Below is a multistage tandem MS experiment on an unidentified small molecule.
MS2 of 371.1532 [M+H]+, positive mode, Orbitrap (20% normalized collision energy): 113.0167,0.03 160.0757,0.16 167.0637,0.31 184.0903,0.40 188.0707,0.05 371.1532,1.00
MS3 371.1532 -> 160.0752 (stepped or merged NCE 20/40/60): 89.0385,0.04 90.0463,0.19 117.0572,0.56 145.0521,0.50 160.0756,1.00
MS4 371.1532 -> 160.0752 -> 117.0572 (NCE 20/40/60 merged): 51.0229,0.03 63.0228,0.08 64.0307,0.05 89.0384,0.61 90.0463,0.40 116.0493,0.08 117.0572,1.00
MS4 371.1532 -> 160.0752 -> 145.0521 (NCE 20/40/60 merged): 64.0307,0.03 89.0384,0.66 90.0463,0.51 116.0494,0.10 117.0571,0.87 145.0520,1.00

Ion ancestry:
C19H23N4O2S+ -(C9H13N3OS)-> C10H10NO+ -(C2H3O)-> C8H7N+
C19H23N4O2S+ -(C9H13N3OS)-> C10H10NO+ -(CH3)-> C9H7NO+
FORMULA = C19H22N4O2S
SMILES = COc1ccc2[nH]cc(CC(=O)NC3CCN(c4nccs4)CC3)c2c1
